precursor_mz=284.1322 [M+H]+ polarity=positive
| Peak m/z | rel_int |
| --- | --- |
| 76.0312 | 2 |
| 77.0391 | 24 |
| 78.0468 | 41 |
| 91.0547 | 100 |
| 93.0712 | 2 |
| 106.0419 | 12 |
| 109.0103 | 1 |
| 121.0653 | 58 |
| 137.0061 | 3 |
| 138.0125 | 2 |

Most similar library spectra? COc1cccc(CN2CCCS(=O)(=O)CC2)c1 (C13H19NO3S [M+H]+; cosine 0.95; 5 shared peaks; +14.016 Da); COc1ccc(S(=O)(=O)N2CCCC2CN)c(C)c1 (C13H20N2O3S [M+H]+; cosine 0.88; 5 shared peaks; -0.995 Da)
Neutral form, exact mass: 283.1242
What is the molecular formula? C14H21NO3S
Interpreted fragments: 121.0653 C8H9O+, 91.0547 C7H7+, 78.0468 C6H6+
Molecular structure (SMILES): CCCNC(=O)C(C)S(=O)Cc1cccc(OC)c1
MS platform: Bruker timsTOF Pro 2
CE: 60 eV
CCS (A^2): 235.4
